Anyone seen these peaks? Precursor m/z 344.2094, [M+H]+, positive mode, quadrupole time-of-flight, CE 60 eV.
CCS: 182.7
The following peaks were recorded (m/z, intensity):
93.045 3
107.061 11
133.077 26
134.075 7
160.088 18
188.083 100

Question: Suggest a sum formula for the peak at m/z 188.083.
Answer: C10H10N3O+
Question: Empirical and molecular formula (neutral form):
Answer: C18H25N5O2
Question: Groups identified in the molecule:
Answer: amide, tertiary amine, morpholine, pyrazole, pyrimidine
Question: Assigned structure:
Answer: Cc1cc(C)n2nc(C)c(C(=O)NCC3CN(C4CC4)CCO3)c2n1
